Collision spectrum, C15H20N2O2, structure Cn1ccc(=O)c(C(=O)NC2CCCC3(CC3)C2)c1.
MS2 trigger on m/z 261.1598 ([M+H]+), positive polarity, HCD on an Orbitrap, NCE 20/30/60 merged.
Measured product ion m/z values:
<pre>
41.0385 ... 0.02 [C3H5+]
55.0540 ... 0.03 [C4H7+]
67.0540 ... 0.50 [C5H7+]
80.0492 ... 0.03 [C5H6N+]
81.0696 ... 0.06 [C6H9+]
92.0493 ... 0.17 [C6H6N+]
108.0442 ... 0.05 [C6H6NO+]
109.1011 ... 0.40 [C8H13+]
135.0552 ... 0.04 [C7H7N2O+]
136.0393 ... 0.15 [C7H6NO2+]
153.0658 ... 1.00 [C7H9N2O2+]
261.1598 ... 0.10 [C15H21N2O2+]
</pre>
